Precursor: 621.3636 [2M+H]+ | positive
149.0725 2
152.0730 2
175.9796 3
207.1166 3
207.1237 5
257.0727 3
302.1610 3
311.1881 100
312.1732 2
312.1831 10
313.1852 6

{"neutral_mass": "310.1794", "formula": "C18H22N4O", "fragments": "311.1881 C18H23N4O+; 207.1237 C10H15N4O+", "smiles": "O=C(NC1CNCC1c1ccccc1)C1CCn2ccnc2C1", "instrument": "Bruker timsTOF Pro 2", "collision_energy": "20/40/60 eV combined", "ccs": "243.4"}
